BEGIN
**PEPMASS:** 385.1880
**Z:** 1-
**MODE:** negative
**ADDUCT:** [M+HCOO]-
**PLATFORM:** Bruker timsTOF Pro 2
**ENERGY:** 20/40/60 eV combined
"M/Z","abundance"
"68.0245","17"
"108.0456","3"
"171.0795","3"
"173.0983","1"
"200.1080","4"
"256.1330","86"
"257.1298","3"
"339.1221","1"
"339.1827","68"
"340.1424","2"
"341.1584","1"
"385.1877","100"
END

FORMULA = C19H24N4O2
SMILES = O=C(N1CCC(O)(Cn2ccnn2)C1)C1(Cc2ccccc2)CCC1
NAME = 1-(1-benzylcyclobutanecarbonyl)-3-[(1H-1,2,3-triazol-1-yl)methyl]pyrrolidin-3-ol
